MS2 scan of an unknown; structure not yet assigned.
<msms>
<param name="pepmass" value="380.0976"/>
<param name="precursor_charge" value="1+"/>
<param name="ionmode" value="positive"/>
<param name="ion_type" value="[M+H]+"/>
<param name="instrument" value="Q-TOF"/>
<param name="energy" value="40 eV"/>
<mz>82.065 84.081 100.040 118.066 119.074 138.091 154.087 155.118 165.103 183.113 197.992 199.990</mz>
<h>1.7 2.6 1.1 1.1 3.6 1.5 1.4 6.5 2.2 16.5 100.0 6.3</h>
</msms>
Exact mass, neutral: 379.0895
Write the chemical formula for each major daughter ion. 197.992 C8H9BrN+, 183.113 C9H15N2O2+, 155.118 C8H15N2O+
Determine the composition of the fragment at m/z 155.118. C8H15N2O+
Molecular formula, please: C17H22BrN3O2
Which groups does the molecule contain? amide, lactam, primary amine, benzene ring, pyrrolidine, aryl bromide
Best-matching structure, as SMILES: Cc1cc(N2CC(C(=O)N3CCC(CN)C3)CC2=O)ccc1Br
Identify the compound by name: 4-[3-(aminomethyl)pyrrolidine-1-carbonyl]-1-(4-bromo-3-methylphenyl)pyrrolidin-2-one
